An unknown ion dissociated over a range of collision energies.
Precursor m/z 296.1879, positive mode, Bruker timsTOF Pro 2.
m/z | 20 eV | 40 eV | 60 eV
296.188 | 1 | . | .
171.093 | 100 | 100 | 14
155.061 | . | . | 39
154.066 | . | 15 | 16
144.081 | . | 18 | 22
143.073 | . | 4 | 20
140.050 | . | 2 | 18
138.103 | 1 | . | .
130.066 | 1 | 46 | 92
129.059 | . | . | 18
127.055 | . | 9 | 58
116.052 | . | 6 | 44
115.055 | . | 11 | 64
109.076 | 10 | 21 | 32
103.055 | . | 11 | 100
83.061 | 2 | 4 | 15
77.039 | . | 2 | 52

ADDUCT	[M+H]+
FRAGMENTS	171.093 C11H11N2+, 155.061 C10H7N2+, 154.066 C11H8N+, 140.050 C10H6N+, 109.076 C6H9N2+, 83.061 C4H7N2+, 77.039 C6H5+
FORMULA	C17H21N5
SMILES	CC(NCc1cn(C)nc1-c1ccccc1)c1nccn1C
